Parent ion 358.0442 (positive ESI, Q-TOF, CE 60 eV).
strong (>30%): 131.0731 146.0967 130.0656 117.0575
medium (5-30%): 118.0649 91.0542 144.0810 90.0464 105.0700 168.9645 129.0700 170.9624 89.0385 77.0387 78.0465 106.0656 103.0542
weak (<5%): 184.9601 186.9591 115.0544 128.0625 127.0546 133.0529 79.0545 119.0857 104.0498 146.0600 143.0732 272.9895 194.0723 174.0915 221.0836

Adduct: [M+H-H2O]+
Formula: C18H18BrNO3
Name: 2-[4-bromo-2-(hydroxymethyl)phenoxy]-1-(2-methyl-2,3-dihydro-1H-indol-1-yl)ethan-1-one
Smiles: CC1Cc2ccccc2N1C(=O)COc1ccc(Br)cc1CO
